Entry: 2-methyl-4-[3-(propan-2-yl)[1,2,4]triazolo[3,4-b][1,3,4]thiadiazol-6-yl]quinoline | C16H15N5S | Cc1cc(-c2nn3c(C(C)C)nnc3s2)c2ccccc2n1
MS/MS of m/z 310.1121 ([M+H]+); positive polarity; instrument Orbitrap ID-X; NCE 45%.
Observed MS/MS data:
S, > 30 % at m/z 187.0452; 198.0249; 169.0762; 182.0715.
M, 5–30 % at m/z 142.0652; 310.1125; 212.0406.
